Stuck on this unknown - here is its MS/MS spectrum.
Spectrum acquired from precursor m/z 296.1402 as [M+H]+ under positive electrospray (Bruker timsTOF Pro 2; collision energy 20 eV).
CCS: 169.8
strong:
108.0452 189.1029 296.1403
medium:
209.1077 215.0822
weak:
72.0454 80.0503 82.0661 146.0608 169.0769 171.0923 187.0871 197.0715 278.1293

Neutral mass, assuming [M+H]+: 296.1402 - 1.0073 = 295.1329 Da.
Of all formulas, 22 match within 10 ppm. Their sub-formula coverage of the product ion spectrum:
C14H18FN3O3 -1.0 ppm, 84%
C8H19FN7O2P +2.5 ppm, 97%
C17H17N3O2 +2.9 ppm, 97%
C12H18ClN7 +5.8 ppm, 89%
C10H14FN9O +8.1 ppm, 92%
Tied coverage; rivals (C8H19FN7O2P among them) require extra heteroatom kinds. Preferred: C17H17N3O2, +2.9 ppm, RDBE 11.
Explained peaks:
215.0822 C12H11N2O2+, loss of C5H7N
209.1077 C14H13N2+, loss of C3H5NO2
189.1029 C11H13N2O+, loss of C6H5NO
146.0608 C9H8NO+, loss of C8H10N2O
108.0452 C6H6NO+, loss of C11H12N2O
Portions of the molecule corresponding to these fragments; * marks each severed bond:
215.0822 *C(=O)N1CCOC(c2cccc(C#N)c2)C1
189.1029 *N1CCOC(c2cccc(C#N)c2)C1
108.0452 *C(=O)c1[nH]ccc1C
These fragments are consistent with 3-[4-(3-methyl-1H-pyrrole-2-carbonyl)morpholin-2-yl]benzonitrile, C17H17N3O2 (c1cc(C#N)cc(C2CN(C(=O)c3[nH]ccc3C)CCO2)c1).
